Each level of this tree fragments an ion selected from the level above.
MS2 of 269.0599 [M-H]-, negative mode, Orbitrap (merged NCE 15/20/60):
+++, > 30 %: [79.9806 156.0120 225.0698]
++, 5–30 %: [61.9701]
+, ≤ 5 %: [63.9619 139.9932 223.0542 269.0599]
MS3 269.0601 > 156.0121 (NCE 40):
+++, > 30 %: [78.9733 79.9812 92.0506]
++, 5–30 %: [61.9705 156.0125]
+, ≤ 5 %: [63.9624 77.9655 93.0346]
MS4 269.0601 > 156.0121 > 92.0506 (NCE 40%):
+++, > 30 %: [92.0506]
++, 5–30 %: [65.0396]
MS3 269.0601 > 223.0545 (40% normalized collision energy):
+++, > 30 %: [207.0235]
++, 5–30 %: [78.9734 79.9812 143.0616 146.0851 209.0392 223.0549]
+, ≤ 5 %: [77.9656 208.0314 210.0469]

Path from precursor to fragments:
C11H13N2O4S- -(C5H7NO2)-> C6H6NO2S-
C11H13N2O4S- -(CH2O2)-> C10H11N2O2S-
Molecular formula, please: C11H14N2O4S. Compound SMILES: c1(S(N)(=O)=O)ccc(N(C)CC=C)c(C(=O)O)c1.
